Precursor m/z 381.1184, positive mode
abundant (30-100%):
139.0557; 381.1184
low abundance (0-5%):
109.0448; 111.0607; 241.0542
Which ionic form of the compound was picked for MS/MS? [M+H]+
From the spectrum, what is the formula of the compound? C19H19ClF2N2O2
Assign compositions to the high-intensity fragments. 139.0557 C8H8FO+
Are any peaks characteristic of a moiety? 109.0448 = fluorobenzyl
Count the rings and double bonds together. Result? 10
Inferred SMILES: c1(F)cc(Cl)ccc1C(=O)N1CCN(Cc2cc(F)ccc2OC)CC1
Instrument: Bruker timsTOF Pro 2
Collision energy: 20 eV
Collision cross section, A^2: 190.6
